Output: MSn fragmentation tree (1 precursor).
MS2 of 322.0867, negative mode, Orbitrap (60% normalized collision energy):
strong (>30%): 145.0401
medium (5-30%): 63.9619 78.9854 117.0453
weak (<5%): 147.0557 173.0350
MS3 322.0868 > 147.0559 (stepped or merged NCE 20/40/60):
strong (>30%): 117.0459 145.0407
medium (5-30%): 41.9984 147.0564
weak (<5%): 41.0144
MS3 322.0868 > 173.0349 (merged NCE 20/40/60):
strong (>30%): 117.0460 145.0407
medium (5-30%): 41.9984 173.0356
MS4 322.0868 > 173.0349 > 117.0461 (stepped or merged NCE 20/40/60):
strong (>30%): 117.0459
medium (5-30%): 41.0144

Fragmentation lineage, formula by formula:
C14H16N3O4S- -(C6H9NO3S)-> C8H7N2O-
C14H16N3O4S- -(C5H11NO2S)-> C9H5N2O2- -(C2O2)-> C7H5N2-
What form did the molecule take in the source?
[M-H]-
What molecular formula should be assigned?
C14H17N3O4S
Elucidated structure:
CS(=O)(=O)C1CCN(C(=O)Cn2c(=O)[nH]c3ccccc32)C1
